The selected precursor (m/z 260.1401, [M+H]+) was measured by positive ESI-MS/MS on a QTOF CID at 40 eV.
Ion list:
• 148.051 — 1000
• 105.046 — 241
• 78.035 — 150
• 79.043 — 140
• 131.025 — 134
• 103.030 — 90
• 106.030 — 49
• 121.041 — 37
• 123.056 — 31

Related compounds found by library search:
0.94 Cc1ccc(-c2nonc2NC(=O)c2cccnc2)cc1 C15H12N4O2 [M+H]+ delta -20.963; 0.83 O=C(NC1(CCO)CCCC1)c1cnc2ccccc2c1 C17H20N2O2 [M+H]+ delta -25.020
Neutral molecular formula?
C14H17N3O2
What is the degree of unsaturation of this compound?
8
Report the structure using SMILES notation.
CC1(C)CC(c2noc(-c3cccnc3)n2)CCO1
